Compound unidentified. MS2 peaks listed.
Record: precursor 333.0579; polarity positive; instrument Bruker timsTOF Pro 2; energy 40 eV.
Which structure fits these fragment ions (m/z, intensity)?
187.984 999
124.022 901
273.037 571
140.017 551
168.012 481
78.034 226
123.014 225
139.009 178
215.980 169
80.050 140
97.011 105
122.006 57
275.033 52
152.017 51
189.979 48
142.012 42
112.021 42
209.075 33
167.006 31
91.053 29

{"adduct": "[M+H]+", "precursor_ion": "C12H17N2O5S2+", "formula": "C12H16N2O5S2", "rdbe": "6", "smiles": "COC(=O)CSc1ccc(S(=O)(=O)N2CCOCC2)cn1"}
